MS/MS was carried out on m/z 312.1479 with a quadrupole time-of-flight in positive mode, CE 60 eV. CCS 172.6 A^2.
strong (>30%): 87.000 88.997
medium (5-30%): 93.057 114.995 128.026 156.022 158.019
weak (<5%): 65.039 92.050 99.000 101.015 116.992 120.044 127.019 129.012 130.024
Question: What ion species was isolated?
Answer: [M+H]+
Question: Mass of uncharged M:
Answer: 311.1401
Question: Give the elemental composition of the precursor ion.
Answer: C15H23ClN3O2+
Question: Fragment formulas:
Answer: 156.022 C7H7ClNO+; 128.026 C6H7ClN+; 93.057 C6H7N+
Question: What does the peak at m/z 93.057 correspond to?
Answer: C6H7N+
Question: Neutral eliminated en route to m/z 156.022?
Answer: C8H16N2O
Question: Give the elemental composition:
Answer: C15H22ClN3O2
Question: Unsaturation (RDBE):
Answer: 6
Question: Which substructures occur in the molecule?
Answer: lactam, methoxy, tertiary amine, pyridine, aryl chloride
Question: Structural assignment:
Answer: COc1ncc(CN2CCCCCNC(=O)CC2)cc1Cl
